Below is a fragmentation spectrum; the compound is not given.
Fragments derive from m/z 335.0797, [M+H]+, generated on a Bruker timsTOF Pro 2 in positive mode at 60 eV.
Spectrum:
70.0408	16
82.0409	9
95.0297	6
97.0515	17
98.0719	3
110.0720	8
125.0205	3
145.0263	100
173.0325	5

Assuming [M+H]+, subtracting the adduct gives 335.0797 - 1.0073 = 334.0724 Da for the neutral.
98 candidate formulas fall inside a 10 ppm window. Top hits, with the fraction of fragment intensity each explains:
C11H12F2N4O6 -0.2 ppm, 100%
C15H15FN4S2 +0.6 ppm, 100%
C10H7F5N8 +3.1 ppm, 100%
C12H13F3N4O2S +3.9 ppm, 100%
Explained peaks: C12H13F3N4O2S ties C10H7F5N8. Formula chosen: C12H13F3N4O2S (+3.9 ppm, RDBE 7).
Peak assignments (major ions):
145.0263 C7H4F3+, loss of C5H10N4O2S
70.0408 C2H4N3+, loss of C10H10F3NO2S
Answer: N-[(4-ethyl-4H-1,2,4-triazol-3-yl)methyl]-4-(trifluoromethyl)benzene-1-sulfonamide; C12H13F3N4O2S; CCn1cnnc1CNS(=O)(=O)c1ccc(C(F)(F)F)cc1
